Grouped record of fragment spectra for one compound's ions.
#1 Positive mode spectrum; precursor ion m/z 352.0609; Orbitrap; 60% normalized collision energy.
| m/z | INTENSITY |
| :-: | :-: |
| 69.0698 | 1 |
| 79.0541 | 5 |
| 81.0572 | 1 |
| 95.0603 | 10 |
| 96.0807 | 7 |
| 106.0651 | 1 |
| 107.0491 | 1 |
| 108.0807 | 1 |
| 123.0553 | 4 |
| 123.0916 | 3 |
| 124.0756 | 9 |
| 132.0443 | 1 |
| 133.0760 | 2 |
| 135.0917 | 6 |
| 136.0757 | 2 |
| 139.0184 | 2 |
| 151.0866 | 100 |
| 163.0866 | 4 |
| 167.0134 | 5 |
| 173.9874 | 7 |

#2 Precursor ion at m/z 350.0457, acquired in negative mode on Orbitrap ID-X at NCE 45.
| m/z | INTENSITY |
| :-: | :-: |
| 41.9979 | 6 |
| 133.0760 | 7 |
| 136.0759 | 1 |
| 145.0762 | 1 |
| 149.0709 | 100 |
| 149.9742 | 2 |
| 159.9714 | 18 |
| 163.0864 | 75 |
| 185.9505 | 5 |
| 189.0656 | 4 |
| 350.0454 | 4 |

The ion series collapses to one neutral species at 351.0536 from 352.0609 as [M+H]+; 351.0530 from 350.0457 as [M-H]-.
Proposed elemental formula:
C16H15Cl2N3O2
Annotate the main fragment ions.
from the [M-H]- precursor, 163.0864 C9H11N2O-; 159.9714 C6H4Cl2N-; 149.0709 C8H9N2O-; 133.0760 C8H9N2-; 41.9979 CNO-
Structural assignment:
O=C(Cn1cnc2c(c1=O)CCCC2)Nc1ccc(Cl)c(Cl)c1
Identity:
N-(3,4-dichlorophenyl)-2-(4-oxo-3,4,5,6,7,8-hexahydroquinazolin-3-yl)acetamide
